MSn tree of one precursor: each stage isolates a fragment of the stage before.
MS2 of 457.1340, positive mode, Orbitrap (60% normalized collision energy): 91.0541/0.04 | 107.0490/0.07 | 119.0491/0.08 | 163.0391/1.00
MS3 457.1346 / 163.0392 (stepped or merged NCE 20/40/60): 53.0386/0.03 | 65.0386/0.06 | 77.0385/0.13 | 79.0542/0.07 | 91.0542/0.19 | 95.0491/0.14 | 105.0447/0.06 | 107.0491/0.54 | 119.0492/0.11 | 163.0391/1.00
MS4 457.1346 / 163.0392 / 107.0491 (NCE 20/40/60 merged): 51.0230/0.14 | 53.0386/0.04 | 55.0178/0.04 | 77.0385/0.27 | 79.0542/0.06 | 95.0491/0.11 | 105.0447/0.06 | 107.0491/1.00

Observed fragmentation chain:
C20H25O12+, minus C11H18O9 gives C9H7O3+, minus C2O2 gives C7H7O+
1. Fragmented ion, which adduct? [M+H]+
2. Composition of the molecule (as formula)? C20H24O12
3. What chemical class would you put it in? Coumarins and derivatives / Coumarin glycosides
4. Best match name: apiosylskimmin
5. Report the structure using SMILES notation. O=c1ccc2ccc(OC3OC(COC4OCC(O)(CO)C4O)C(O)C(O)C3O)cc2o1
6. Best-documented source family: Apiaceae
